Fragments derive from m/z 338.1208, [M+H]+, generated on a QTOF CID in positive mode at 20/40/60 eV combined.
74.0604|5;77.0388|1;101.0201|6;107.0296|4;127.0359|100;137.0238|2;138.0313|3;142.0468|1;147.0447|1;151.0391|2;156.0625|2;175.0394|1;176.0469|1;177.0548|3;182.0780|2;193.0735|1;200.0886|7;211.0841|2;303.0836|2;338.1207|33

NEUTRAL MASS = 337.1126
CANDIDATE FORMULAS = C17H17F2NO4 (+2.8 ppm), C8H22F2N5O3PS (-4.1 ppm), C10H20FN7OS2 (-5.8 ppm), C17H18ClF2N3 (-6.6 ppm), C13H19F3N3O2P (-9.4 ppm); 63 CHNOPSFCl formulas within 10 ppm
FORMULA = C17H17F2NO4
SMILES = OC(CNCc1ccc(F)c(F)c1)COc1ccc2c(c1)OCO2
NAME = 1-(1,3-dioxaindan-5-yloxy)-3-{[(3,4-difluorophenyl)methyl]amino}propan-2-ol
